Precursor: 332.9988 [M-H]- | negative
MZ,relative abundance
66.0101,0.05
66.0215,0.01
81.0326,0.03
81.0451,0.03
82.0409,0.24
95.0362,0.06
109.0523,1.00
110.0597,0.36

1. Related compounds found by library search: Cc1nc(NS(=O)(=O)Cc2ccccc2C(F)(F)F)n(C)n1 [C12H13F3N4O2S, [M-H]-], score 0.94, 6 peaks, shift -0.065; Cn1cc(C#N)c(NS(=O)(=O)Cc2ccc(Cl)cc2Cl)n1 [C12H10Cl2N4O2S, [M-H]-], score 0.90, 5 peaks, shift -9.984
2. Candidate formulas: C11H12Cl2N4O2S (+0.8 ppm), C19H8Cl2N2 (-1.1 ppm), C10H14F3O3PS2 (-4.0 ppm), C11H11O10P (-8.7 ppm); 115 CHNOPSFCl formulas within 10 ppm
3. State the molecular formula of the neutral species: C11H12Cl2N4O2S
4. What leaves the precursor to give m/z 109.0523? C7H6Cl2O2S
5. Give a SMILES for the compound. Cc1nc(NS(=O)(=O)Cc2c(Cl)cccc2Cl)n(C)n1
6. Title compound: 1-(2,6-dichlorophenyl)-N-(1,3-dimethyl-1H-1,2,4-triazol-5-yl)methanesulfonamide
7. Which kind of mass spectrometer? Bruker timsTOF Pro 2
8. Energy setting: 60 eV
9. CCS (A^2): 169.1
